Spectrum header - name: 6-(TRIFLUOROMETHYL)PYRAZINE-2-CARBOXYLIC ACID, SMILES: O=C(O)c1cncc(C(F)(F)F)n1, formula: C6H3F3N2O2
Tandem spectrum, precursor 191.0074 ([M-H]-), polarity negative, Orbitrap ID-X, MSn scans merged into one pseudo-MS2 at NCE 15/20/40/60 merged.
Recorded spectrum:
(50.0034, 26)
(68.9956, 12) [CF3-]
(100.0003, 37)
(120.0065, 17)
(147.0173, 100) [C5H2F3N2-]
